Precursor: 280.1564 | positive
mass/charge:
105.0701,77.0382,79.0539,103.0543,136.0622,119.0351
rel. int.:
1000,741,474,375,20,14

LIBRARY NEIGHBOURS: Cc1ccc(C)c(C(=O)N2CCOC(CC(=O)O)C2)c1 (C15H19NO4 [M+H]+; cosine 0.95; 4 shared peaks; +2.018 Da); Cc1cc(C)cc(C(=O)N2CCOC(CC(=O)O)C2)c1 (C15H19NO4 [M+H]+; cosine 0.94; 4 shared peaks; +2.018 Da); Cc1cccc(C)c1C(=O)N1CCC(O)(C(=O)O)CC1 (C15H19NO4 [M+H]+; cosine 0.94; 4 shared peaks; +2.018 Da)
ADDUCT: [M+H]+
NEUTRAL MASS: 279.1484
CANDIDATE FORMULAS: C16H17N5 (+2.6 ppm), C8H21N7O2S (+4.9 ppm), C15H21NO4 (+7.4 ppm), C12H23ClFN3O (-8.0 ppm), C13H21N5S (-9.5 ppm); 14 CHNOPSFCl formulas within 10 ppm
FORMULA: C16H17N5
SMILES: Cc1ccccc1CNc1ncnc2c1ncn2C1CC1
INSTRUMENT: Bruker timsTOF Pro 2
COLLISION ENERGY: 60 eV
CCS: 164.7
